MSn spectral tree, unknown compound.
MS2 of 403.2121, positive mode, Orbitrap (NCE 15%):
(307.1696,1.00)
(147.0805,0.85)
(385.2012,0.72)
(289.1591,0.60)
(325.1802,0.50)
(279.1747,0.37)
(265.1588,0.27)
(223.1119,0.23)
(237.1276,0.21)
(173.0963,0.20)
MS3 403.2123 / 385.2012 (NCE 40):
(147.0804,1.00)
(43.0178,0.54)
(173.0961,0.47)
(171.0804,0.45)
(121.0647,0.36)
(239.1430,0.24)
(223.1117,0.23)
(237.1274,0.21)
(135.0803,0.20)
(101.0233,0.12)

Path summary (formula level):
C23H31O6+, minus H2O gives C23H29O5+
1. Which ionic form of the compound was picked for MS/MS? [M+H]+
2. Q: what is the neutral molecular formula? C23H30O6
3. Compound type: Steroids and steroid derivatives / Pregnane steroids
4. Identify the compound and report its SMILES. C(=O)(COC(C)=O)C1(O)CCC2C3CCC4=CC(=O)C=CC4(C)C3C(O)CC21C
5. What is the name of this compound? prednisolone acetate
